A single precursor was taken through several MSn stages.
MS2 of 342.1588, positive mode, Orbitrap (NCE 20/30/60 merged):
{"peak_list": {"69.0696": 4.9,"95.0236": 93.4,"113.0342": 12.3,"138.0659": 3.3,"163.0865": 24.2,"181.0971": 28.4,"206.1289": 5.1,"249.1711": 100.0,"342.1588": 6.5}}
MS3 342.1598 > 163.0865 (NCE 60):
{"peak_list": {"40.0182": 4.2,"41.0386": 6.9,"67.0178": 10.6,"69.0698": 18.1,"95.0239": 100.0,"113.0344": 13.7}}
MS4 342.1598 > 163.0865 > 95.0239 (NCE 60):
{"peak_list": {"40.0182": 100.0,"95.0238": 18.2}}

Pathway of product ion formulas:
C14H24N5O3S+ -(C5H13N3O2S)-> C9H11N2O+ -(C5H8)-> C4H3N2O+
Adduct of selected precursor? [M+H]+
Suggest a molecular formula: C14H23N5O3S
What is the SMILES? N(C)S(=O)(=O)N1CCN(C(=O)c2ccn(C3CCCC3)n2)CC1
